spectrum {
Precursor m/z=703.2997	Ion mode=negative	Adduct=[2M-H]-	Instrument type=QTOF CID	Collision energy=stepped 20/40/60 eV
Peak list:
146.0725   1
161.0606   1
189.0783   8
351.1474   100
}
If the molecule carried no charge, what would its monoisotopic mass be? 352.1535
What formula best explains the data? C19H20N4O3
Main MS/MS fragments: 351.1474 C19H19N4O3-; 189.0783 C9H9N4O-
Molecular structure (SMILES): Cc1cc2ncc(C(=O)NC(c3ccccc3)C(C)C(=O)O)c(C)n2n1
